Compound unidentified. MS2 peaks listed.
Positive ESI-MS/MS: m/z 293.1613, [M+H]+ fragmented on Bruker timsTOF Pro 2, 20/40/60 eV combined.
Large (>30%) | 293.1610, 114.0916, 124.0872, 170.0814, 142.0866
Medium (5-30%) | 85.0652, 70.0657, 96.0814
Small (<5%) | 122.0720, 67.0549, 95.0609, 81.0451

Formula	C14H20N4O3
Smiles	C1CCC(O)C(=O)N(CC(=O)N2CCn3ccnc3C2)C1
